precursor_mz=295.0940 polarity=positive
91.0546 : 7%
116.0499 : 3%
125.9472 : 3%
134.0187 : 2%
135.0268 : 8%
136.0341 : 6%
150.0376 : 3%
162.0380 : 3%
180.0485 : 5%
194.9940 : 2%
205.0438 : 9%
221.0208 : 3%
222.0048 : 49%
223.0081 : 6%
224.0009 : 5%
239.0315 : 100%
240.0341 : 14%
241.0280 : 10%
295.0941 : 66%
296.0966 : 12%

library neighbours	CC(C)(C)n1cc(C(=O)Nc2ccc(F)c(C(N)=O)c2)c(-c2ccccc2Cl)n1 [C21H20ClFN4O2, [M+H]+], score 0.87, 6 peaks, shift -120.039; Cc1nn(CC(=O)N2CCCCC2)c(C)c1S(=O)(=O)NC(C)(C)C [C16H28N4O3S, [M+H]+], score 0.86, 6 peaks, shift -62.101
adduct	[M+H]+
candidate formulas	C10H15FN2O7 (+1.3 ppm), C14H18N2OS2 (+2.3 ppm), C10H18N2O6S (-6.2 ppm); 52 CHNOPSFCl formulas within 10 ppm
formula	C14H18N2OS2
precursor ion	C14H19N2OS2+
fragments	239.0315 C10H11N2OS2+; 222.0048 C10H8NOS2+; 221.0208 C10H9N2S2+; 205.0438 C10H9N2OS+
neutral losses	C4H8 (butene) to 239.0315
groups	thioether, thiophene, pyrimidine
smiles	CC(C)CSc1nc2sc3c(c2c(=O)[nH]1)CCCC3
instrument	Bruker timsTOF Pro 2
collision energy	stepped 20/40/60 eV
ccs	169.5
